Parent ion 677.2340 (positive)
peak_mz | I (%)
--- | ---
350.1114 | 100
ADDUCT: [2M+Na]+
FORMULA: C17H17N3O4
FRAGMENTS: 350.1114 C17H17N3NaO4+
INSTRUMENT: Bruker timsTOF Pro 2
COLLISION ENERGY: 20 eV
CCS: 249.3
